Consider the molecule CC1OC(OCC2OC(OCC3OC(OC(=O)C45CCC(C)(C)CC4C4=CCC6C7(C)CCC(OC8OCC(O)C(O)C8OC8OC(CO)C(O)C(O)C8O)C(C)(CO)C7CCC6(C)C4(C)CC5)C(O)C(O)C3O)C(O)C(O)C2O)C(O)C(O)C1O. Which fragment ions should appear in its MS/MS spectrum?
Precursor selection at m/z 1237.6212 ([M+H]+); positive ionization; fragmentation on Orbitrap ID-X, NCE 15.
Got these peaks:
129.0543; 29 (C6H9O3+) / 273.0965; 42 (C12H17O7+) / 279.1076; 76 (C11H19O8+) /
295.1024; 59 (C11H19O9+) / 309.1178; 100 (C12H21O9+) / 437.3413; 60 /
441.1600; 23 (C17H29O13+) / 455.3520; 97
